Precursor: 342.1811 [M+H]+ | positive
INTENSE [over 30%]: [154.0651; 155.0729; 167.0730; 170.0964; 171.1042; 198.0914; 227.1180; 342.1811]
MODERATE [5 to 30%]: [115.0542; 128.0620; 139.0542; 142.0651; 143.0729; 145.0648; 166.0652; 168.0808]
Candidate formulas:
C19H23N3O3 (-0.3 ppm), C11H27N5O5S (+1.6 ppm), C14H24ClN7O (+2.2 ppm), C14H32ClN3S2 (+3.5 ppm), C19H26ClF2N (+4.8 ppm); 19 CHNOPSFCl formulas within 5 ppm
Elemental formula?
C19H23N3O3
Annotated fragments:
227.1180 C14H15N2O+, 198.0914 C13H12NO+, 170.0964 C12H12N+, 155.0729 C11H9N+, 154.0651 C11H8N+
Annotated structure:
CCc1nc2ccccc2c(C(=O)NCC(=O)N2CCOCC2)c1C
Instrument:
Orbitrap ID-X, MSn scans merged into one pseudo-MS2
Which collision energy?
stepped or merged NCE 20/40/45/60
